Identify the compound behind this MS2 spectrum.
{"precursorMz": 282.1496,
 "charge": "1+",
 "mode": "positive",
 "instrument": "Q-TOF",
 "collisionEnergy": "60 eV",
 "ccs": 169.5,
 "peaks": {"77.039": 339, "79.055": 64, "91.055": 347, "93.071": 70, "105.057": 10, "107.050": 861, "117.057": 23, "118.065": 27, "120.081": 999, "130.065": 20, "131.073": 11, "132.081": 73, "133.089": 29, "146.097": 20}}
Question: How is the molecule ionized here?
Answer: [M+H]+
Question: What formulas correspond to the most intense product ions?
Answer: 132.081 C9H10N+, 120.081 C8H10N+, 107.050 C7H7O+, 93.071 C7H9+, 91.055 C7H7+, 79.055 C6H7+, 77.039 C6H5+
Question: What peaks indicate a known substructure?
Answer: 107.050 = hydroxybenzyl, 91.055 = benzyl/tropylium, 77.039 = phenyl
Question: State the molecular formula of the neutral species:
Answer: C18H19NO2
Question: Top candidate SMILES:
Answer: Cc1ccc2c(c1)N(C(=O)Cc1ccc(O)cc1)CCC2
